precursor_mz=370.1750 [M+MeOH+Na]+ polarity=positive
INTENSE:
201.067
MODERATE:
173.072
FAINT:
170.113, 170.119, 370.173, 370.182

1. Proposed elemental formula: C17H21N3O3
2. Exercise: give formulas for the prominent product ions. 201.067 C11H9N2O2+, 173.072 C10H9N2O+
3. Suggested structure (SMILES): COc1ccc(C(NC(=O)Nc2nc(C)c(C)o2)C2CC2)cc1
4. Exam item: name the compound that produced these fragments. 1-[cyclopropyl(4-methoxyphenyl)methyl]-3-(4,5-dimethyl-1,3-oxazol-2-yl)urea
5. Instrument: Bruker timsTOF Pro 2
6. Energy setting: 20 eV
7. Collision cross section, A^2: 186.2
